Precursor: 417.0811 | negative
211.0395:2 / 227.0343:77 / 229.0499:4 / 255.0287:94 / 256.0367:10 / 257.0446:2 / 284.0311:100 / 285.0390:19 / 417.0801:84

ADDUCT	[M-H]-
NEUTRAL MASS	418.0900
CANDIDATE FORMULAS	C17H16ClFN8S (-1.8 ppm), C20H18O10 (-3.9 ppm), C10H21ClFN8O3PS (+3.9 ppm); 133 CHNOPSFCl formulas within 5 ppm
FORMULA	C20H18O10
CLASS	Flavonoid glycosides
NP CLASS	Shikimates and Phenylpropanoids / Flavonoids / Flavonols
SMILES	O=c1c(OC2OCC(O)C(O)C2O)c(-c2ccc(O)cc2)oc2cc(O)cc(O)c12
REPORTED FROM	Rosa gallica, Rosa chinensis
INSTRUMENT	Orbitrap ID-X
COLLISION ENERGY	merged NCE 20/45/60
